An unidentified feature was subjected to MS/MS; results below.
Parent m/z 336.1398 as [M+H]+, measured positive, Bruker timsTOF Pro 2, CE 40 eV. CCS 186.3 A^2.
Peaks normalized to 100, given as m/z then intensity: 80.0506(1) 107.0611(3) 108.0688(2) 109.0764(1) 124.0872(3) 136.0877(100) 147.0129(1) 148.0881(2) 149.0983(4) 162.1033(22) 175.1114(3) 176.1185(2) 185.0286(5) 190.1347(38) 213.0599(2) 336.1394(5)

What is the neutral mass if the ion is [M+H]+? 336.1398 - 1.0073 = 335.1325 Da.
Mass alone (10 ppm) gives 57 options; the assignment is C16H19ClFN5, error +3.6 ppm, RDBE 9.
Proposed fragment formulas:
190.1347 C11H16N3+, loss of C5H4ClFN2
185.0286 C8H7ClFN2+, loss of C8H13N3
162.1033 C9H12N3+, loss of C7H8ClFN2
136.0877 C7H10N3+, loss of C9H10ClFN2
124.0872 C6H10N3+, loss of C10H10ClFN2
What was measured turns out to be CCc1cc(N2CCC(Nc3ncc(Cl)cc3F)CC2)ncn1, i.e. C16H19ClFN5.
